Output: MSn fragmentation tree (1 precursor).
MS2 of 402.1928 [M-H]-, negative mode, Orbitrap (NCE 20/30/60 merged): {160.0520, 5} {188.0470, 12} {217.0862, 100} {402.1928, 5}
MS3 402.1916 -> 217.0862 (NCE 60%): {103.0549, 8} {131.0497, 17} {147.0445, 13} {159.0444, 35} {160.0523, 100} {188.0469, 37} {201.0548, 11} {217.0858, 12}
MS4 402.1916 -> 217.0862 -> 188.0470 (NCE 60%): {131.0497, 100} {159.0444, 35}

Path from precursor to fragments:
C22H28NO6- -(C9H15NO3)-> C13H13O3- -(C2H5)-> C11H8O3-
- Candidate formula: C22H29NO6
- Compound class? Organic acids and derivatives / Carboxylic acids and derivatives
- Structure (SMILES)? CCCc1cc(=O)oc2c(C)c(OC(C)C(=O)NC(C(=O)O)C(C)CC)ccc12
- Which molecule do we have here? EiM07-16925
